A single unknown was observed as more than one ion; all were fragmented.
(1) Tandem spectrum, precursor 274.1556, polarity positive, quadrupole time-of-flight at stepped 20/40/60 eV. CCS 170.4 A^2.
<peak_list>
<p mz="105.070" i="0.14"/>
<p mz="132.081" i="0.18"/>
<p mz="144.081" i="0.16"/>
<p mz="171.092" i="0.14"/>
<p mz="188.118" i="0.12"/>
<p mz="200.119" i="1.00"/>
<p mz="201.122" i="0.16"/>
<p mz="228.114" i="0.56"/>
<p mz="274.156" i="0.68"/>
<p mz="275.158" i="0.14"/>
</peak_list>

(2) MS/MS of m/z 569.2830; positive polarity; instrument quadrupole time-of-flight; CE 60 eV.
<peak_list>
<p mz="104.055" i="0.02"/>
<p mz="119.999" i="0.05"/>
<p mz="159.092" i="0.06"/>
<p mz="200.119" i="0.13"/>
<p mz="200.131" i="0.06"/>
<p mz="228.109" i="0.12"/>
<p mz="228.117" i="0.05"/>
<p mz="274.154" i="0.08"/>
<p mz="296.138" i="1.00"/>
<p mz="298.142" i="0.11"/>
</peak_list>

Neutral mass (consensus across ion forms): 273.1483 from 274.1556 as [M+H]+; 273.1469 from 569.2830 as [2M+Na]+
Question: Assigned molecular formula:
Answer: C15H19N3O2
Question: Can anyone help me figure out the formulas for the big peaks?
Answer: from the [M+H]+ precursor, 228.114 C13H14N3O+; 200.119 C12H14N3+; 188.118 C11H14N3+; 171.092 C11H11N2+; 105.070 C8H9+
Question: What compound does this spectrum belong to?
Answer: N-[3-(2,3-dimethylphenyl)-1H-pyrazol-5-yl]-2-ethoxyacetamide
Question: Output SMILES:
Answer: CCOCC(=O)Nc1cc(-c2cccc(C)c2C)n[nH]1
